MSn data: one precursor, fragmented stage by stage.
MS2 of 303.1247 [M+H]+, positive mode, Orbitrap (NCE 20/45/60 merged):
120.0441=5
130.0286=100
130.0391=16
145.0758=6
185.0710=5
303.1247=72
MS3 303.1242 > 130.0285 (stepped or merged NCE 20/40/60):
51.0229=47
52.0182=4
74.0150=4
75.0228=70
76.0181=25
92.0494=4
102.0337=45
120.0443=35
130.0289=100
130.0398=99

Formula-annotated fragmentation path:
C18H15N4O+ -(C10H11N3)-> C8H4NO+
{"formula": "C18H14N4O", "smiles": "N#Cc1cccc(C(=O)N2CC(n3cnc4ccccc43)C2)c1"}
